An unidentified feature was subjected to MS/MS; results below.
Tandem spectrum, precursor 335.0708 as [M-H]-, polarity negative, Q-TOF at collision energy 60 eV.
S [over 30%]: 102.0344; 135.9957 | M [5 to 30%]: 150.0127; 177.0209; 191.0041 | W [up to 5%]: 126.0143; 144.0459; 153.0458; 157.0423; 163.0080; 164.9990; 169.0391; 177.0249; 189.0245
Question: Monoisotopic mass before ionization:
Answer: 336.0778
Question: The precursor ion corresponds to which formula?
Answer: C18H12ClN4O-
Question: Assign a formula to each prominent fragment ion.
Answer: 153.0458 C10H5N2-; 102.0344 C7H4N-
Question: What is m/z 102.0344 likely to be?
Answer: C7H4N-
Question: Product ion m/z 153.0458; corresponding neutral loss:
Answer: C8H7ClN2O
Question: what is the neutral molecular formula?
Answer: C18H13ClN4O
Question: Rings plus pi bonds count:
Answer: 14
Question: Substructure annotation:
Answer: amide, nitrile, benzene ring, pyrazole, aryl chloride
Question: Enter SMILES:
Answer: Cc1c(NC(=O)c2cccc(C#N)c2)cnn1-c1ccc(Cl)cc1
